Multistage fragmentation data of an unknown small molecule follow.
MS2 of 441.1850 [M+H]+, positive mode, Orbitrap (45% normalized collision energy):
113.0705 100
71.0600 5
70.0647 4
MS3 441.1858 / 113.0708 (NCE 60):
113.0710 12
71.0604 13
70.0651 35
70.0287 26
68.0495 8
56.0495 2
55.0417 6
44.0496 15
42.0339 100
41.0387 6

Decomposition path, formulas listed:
C24H27ClFN4O+, minus C19H18ClFN2 gives C5H9N2O+
{"formula": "C24H26ClFN4O", "smiles": "C1CN(CCN2CCNC2=O)CCC1c1cn(-c2ccc(F)cc2)c2ccc(Cl)cc12", "name": "Sertindole"}
